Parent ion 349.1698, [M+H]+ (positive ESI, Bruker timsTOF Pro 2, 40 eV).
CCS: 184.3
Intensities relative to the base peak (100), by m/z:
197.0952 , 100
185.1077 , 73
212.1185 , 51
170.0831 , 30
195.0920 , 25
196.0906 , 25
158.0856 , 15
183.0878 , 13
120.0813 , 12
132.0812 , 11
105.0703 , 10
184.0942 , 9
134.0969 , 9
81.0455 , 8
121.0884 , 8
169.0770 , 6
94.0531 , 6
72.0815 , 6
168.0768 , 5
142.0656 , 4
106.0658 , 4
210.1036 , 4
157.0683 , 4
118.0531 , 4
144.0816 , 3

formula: C17H24N4O2S
rdbe: 8
smiles: CCN(CC)S(=O)(=O)c1cc(C)c(C)c(NCc2ncccn2)c1
